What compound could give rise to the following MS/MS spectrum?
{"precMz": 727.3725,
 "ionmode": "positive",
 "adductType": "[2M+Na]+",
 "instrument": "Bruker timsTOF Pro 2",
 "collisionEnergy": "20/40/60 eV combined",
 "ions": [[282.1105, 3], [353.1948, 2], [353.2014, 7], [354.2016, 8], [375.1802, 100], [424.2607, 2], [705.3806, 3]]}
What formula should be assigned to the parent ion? C40H48N8NaO4+. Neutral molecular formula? C20H24N4O2. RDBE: 11. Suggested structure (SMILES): Cc1ccc(C(=O)NCC2CC2)cc1NC(=O)c1cnn2c1CCCC2. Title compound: N-{5-[(cyclopropylmethyl)carbamoyl]-2-methylphenyl}-4H,5H,6H,7H-pyrazolo[1,5-a]pyridine-3-carboxamide.
